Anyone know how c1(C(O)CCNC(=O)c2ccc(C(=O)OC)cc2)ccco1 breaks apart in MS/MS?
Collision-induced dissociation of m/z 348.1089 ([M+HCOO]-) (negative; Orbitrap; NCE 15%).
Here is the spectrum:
strong (>30%): 302.102 [C16H16NO5-]
medium (5-30%): 44.998 [CHO2-] 178.050
